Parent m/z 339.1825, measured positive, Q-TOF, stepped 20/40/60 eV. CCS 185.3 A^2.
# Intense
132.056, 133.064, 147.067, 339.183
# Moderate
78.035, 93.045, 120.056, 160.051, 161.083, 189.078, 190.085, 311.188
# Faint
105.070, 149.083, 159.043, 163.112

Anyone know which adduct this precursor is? [M+H]+. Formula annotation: C19H22N4O2. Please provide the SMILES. c1cc(C(C)C)cc(OCC(=O)NCc2nnc3ccccn23)c1C.
